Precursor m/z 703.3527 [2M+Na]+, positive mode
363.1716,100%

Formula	C17H28N2O3S
Instrument	Bruker timsTOF Pro 2
Collision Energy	stepped 20/40/60 eV
Ccs	274.4
